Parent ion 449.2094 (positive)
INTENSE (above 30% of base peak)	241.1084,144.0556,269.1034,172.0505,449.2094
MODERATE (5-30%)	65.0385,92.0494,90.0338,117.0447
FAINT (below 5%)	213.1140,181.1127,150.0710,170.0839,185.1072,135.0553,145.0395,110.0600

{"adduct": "[M+H]+", "formula": "C24H25FN6O2", "precursor_ion": "C24H26FN6O2+", "fragments": "269.1034 C14H13N4O2+; 241.1084 C13H13N4O+; 213.1140 C12H13N4+; 181.1127 C10H14FN2+; 92.0494 C6H6N+; 90.0338 C6H4N+", "rdbe": "15", "groups": "amide, aniline nitrogen, benzene ring, piperazine, aryl fluoride", "smiles": "CC(C)c1nnc2c(=O)n(CC(=O)N3CCN(c4ccc(F)cc4)CC3)c3ccccc3n12", "instrument": "Orbitrap ID-X, MSn scans merged into one pseudo-MS2", "collision_energy": "merged NCE 20/30/40/60"}
